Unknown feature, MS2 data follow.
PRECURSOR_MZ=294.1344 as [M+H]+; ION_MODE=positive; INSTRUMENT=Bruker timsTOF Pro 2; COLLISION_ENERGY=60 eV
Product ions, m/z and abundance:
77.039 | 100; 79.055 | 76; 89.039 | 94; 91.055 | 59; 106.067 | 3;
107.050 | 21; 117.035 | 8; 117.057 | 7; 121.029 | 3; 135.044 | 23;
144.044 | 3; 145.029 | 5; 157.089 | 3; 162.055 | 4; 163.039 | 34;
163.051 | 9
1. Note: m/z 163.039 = C9H7O3+
2. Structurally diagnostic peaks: 91.055 = benzyl/tropylium, 77.039 = phenyl
3. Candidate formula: C15H19NO5
4. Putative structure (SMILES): O=C(O)Cc1ccc(C(=O)NC2(CCO)CCOC2)cc1
5. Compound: 2-(4-{[3-(2-hydroxyethyl)oxolan-3-yl]carbamoyl}phenyl)acetic acid
